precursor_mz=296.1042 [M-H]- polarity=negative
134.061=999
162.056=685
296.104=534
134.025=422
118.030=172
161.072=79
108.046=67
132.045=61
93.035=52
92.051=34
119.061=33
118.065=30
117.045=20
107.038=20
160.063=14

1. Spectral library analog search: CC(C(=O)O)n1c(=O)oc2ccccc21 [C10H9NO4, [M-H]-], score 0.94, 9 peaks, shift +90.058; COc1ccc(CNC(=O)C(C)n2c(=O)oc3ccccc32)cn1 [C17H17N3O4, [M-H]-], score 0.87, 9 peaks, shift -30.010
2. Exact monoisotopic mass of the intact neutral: 297.1113
3. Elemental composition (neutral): C16H15N3O3
4. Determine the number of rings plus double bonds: 11
5. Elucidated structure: CC(C(=O)NCc1cccnc1)n1c(=O)oc2ccccc21
6. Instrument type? Bruker timsTOF Pro 2
7. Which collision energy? 20/40/60 eV combined
8. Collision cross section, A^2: 167.7
